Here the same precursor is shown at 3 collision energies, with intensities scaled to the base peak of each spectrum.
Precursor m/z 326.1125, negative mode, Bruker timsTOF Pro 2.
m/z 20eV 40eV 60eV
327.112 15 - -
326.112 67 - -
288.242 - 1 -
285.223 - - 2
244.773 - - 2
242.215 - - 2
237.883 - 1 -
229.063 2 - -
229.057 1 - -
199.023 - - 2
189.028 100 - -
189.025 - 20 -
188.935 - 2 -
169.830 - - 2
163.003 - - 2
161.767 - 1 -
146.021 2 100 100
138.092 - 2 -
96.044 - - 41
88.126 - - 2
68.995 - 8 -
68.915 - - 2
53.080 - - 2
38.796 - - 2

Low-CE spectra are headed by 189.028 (C7H4F3N2O-); high-CE spectra are headed by 146.021 (C6H3F3N-).
Q: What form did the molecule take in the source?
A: [M-H]-
Q: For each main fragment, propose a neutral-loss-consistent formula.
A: 189.028 C7H4F3N2O-, 146.021 C6H3F3N-, 96.044 C5H6NO-
Q: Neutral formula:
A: C15H16F3N3O2
Q: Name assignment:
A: N-[2-(3,5-dimethyl-1,2-oxazol-4-yl)propan-2-yl]-6-(trifluoromethyl)pyridine-3-carboxamide
Q: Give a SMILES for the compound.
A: Cc1noc(C)c1C(C)(C)NC(=O)c1ccc(C(F)(F)F)nc1
